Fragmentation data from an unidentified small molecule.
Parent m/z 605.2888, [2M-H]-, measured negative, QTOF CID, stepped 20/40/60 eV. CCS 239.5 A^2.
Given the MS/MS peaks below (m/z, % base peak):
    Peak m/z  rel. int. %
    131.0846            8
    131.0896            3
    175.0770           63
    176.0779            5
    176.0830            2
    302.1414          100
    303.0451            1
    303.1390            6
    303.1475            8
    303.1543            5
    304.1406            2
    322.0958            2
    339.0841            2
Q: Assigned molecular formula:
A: C17H21NO4
Q: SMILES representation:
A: O=C(O)CC1CN(C(=O)c2ccc(C3CCC3)cc2)CCO1
